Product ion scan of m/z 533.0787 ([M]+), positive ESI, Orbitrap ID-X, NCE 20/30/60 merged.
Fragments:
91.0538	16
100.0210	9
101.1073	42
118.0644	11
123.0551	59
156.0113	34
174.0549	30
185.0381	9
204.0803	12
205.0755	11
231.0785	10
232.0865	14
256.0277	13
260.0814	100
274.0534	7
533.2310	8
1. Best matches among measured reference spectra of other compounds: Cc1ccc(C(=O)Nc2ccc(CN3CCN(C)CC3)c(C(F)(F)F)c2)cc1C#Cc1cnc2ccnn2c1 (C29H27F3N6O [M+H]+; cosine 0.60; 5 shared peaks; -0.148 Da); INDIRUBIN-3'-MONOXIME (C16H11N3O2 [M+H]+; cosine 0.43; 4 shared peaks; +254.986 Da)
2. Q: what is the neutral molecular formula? C22H21N4O8S2+
3. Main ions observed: 256.0277 C10H10NO5S+, 174.0549 C10H8NO2+, 156.0113 C6H6NO2S+, 123.0551 C6H7N2O+, 91.0538 C7H7+
4. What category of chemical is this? Lactams / Beta lactams
5. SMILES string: NC(=O)c1cc[n+](CC2=C(C(=O)O)N3C(=O)C(NC(=O)C(c4ccccc4)S(=O)(=O)O)C3SC2)cc1
6. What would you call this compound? cefsulodin
